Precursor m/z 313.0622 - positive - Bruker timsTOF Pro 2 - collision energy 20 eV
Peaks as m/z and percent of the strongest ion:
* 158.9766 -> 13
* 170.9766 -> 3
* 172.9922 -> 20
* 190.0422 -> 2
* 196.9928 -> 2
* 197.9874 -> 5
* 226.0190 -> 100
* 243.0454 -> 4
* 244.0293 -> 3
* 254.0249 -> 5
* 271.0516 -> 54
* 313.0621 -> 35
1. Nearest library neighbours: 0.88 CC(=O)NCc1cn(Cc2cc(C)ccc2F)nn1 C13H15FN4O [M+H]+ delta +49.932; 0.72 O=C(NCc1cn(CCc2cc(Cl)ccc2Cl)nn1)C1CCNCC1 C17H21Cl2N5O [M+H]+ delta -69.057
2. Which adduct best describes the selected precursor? [M+H]+
3. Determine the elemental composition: C13H14Cl2N4O
4. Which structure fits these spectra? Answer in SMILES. CC(=O)NCc1cn(CCc2cc(Cl)ccc2Cl)nn1
5. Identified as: N-({1-[2-(2,5-dichlorophenyl)ethyl]-1H-1,2,3-triazol-4-yl}methyl)acetamide
